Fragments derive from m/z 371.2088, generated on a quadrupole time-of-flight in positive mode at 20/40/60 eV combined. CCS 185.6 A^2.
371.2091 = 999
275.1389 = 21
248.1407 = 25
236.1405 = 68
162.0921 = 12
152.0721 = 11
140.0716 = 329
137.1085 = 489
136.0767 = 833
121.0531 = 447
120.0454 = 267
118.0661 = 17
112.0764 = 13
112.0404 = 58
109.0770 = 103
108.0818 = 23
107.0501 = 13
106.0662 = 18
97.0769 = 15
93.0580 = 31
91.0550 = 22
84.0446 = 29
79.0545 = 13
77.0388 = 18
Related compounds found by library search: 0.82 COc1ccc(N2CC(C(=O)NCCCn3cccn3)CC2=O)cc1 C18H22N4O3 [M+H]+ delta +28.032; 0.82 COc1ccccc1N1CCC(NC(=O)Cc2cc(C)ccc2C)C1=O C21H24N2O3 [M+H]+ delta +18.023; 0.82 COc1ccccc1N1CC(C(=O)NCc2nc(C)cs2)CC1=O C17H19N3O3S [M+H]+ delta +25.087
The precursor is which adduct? [M+H]+
What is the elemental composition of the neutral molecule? C20H26N4O3
RDBE: 10
Molecular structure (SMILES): COc1ccccc1N1CC(C(=O)NCCCn2nc(C)cc2C)CC1=O
